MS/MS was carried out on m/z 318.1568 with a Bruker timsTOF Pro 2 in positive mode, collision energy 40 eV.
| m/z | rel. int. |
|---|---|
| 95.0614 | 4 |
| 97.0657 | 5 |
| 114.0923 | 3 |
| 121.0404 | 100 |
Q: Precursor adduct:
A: [M+H]+
Q: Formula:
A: C15H19N5O3
Q: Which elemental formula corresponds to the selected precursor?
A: C15H20N5O3+
Q: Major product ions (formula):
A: 121.0404 C6H5N2O+, 97.0657 C6H9O+, 95.0614 C5H7N2+
Q: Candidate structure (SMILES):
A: Cc1noc(C(NC(=O)Nc2cccnc2)C2CCOCC2)n1
